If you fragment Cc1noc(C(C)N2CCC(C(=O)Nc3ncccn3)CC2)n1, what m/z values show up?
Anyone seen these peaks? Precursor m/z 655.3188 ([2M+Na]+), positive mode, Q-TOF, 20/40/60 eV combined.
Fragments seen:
- 138.0972(0.04)
- 233.1265(0.05)
- 255.1224(0.39) [C12H16N4NaO+]
- 339.1546(1.00) [C15H20N6NaO2+]
